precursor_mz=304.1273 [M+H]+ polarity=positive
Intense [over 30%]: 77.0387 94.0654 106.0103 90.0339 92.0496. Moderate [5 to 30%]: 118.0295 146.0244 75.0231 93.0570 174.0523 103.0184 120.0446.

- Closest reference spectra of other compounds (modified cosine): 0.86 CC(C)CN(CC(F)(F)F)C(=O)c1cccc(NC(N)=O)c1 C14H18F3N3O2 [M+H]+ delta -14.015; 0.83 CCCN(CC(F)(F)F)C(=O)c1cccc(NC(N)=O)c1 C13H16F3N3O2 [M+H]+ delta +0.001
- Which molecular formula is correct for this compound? C13H16F3N3O2
- For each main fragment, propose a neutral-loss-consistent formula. 106.0103 C3H2F2NO+, 94.0654 C6H8N+, 77.0387 C6H5+
- Are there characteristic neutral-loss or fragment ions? 77.0387 = phenyl
- Connectivity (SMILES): CC(C)NC(=O)Nc1cccc(C(=O)NCC(F)(F)F)c1
- Which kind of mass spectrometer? Bruker timsTOF Pro 2
- Collision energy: 60 eV
- Collision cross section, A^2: 174.2
